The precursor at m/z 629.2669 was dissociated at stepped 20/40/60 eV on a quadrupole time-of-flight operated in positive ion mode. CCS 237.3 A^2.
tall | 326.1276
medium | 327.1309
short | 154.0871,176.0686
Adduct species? [2M+Na]+
What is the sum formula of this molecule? C16H18FN3O2
Formula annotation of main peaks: 326.1276 C16H18FN3NaO2+
Predicted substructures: amide, benzene ring, aryl fluoride
Structure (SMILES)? N1(C(=O)CCc2nc(-c3ccc(F)c(C)c3)no2)CC(C)C1
